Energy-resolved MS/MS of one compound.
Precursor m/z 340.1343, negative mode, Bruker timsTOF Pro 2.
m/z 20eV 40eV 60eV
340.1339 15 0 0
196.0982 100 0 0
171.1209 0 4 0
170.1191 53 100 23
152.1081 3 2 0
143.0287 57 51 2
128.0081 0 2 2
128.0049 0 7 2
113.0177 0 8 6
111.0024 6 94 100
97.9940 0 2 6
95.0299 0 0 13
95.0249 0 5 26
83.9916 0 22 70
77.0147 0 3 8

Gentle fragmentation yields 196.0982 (C10H14NO3-) as the main ion, while stronger fragmentation makes 111.0024 (C4H3N2S-) the main ion.
Precursor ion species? [M-H]-
For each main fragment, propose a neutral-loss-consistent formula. 196.0982 C10H14NO3-; 170.1191 C9H16NO2-; 143.0287 C5H7N2OS-; 111.0024 C4H3N2S-; 83.9916 C3H2NS-
Proposed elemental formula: C15H23N3O4S
Which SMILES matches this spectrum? COCc1csc(NC(=O)NC(C)C2CC(C(=O)O)C2(C)C)n1
